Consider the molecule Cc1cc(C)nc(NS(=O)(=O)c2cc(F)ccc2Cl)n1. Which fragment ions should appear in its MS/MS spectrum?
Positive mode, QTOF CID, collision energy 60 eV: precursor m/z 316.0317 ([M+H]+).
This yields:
x: [80.0500, 82.0656, 83.0609, 95.0610, 96.0686, 106.0530, 108.9842, 123.0797, 128.9907, 156.9966]
I: [5.0, 3.4, 8.9, 100.0, 77.6, 4.4, 12.2, 21.0, 24.8, 2.7]
ann: [null, null, null, null, null, "C6H6N2+", "C6H2Cl+", null, "C6H3ClF+", null]
CCS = 162.0
